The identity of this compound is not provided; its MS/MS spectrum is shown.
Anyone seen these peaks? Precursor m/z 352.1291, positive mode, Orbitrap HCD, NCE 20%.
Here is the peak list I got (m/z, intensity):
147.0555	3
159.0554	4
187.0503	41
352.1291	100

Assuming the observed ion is [M+H]+, M is 352.1291 - 1.0073 = 351.1218 Da.
Of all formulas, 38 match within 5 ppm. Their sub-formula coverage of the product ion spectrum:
C19H17N3O4 -0.2 ppm, 100%
C12H17N9O2S -2.2 ppm, 100%
C14H18ClN7O2 +2.2 ppm, 100%
C13H18N7O3P +2.7 ppm, 100%
Tied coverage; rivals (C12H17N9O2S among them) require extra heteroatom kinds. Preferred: C19H17N3O4, -0.2 ppm, RDBE 13.
Taking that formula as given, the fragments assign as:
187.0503 C10H7N2O2+, loss of C9H11NO2
159.0554 C9H7N2O+, loss of C10H11NO3
147.0555 C8H7N2O+, loss of C11H11NO3
Fragmentation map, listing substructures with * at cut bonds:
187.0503 *C(=O)Cn1cnc2ccccc2c1=O
159.0554 *Cn1cnc2ccccc2c1=O
147.0555 *n1cnc2ccccc2c1=O
Hence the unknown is O=C(Cn1cnc2ccccc2c1=O)NC(Cc1ccccc1)C(=O)O, corresponding to C19H17N3O4.
What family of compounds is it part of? Organic acids and derivatives > Carboxylic acids and derivatives > Amino acids, peptides, and analogues
